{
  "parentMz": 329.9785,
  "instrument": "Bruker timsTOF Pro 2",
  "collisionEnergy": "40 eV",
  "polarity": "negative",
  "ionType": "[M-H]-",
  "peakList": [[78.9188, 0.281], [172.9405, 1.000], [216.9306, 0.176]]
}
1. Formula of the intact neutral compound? C12H11BrFNO4
2. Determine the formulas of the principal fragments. 172.9405 C6H3BrF-; 78.9188 Br-
3. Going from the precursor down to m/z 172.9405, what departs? C6H7NO4
4. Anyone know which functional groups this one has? carboxylic acid, amide, benzene ring, morpholine, aryl fluoride, aryl bromide
5. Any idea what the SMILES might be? O=C(O)C1COCCN1C(=O)c1ccc(Br)c(F)c1
6. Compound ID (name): 4-(4-bromo-3-fluorobenzoyl)morpholine-3-carboxylic acid
